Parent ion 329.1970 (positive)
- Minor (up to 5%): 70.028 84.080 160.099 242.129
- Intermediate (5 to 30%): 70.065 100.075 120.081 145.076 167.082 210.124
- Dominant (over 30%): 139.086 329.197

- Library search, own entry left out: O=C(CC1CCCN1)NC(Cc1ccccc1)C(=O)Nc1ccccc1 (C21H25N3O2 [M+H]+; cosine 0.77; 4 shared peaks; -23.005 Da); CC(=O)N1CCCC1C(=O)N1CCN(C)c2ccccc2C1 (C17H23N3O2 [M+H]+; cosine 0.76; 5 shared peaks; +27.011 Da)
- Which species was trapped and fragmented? [M+H]+
- Formulas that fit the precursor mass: C18H24N4O2 (-0.6 ppm), C10H28N6O4S (+1.4 ppm), C12H30Cl2N6 (-3.6 ppm), C11H21FN10O (+4.1 ppm); 16 CHNOPSFCl formulas within 5 ppm
- Molecular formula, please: C18H24N4O2
- Do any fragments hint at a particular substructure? 70.065 = pyrrolinium (proline/pyrrolidine immonium)
- Best-matching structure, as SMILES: O=C1C2CCCN2C(=O)N1CCN1CCN(c2ccccc2)CC1
- Which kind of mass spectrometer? Orbitrap ID-X
- Which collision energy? stepped or merged NCE 20/45/60
